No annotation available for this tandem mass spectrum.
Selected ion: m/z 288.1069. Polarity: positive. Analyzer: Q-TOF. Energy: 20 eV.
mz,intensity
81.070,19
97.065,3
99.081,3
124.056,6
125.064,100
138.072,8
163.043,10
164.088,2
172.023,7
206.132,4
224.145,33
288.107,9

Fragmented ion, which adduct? [M+H]+. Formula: C13H18FNO3S. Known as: N-(4-fluoro-2-methylphenyl)-1-(oxan-2-yl)methanesulfonamide. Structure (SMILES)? Cc1cc(F)ccc1NS(=O)(=O)CC1CCCCO1.
